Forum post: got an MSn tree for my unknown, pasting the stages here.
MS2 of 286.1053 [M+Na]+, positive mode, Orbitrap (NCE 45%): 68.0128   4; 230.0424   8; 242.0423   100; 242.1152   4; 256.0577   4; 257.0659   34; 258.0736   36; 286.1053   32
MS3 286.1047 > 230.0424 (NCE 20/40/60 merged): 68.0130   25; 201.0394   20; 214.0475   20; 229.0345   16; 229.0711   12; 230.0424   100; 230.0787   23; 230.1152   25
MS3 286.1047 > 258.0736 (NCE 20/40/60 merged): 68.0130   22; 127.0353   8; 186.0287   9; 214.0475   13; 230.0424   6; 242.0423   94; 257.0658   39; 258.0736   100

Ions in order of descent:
C14H17NNaO4+ -(C4H8)-> C10H9NNaO4+
C14H17NNaO4+ -(C2H4)-> C12H13NNaO4+
formula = C14H17NO4
smiles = CC(C)(C)OC(=O)N1Cc2ccccc2C1C(=O)O
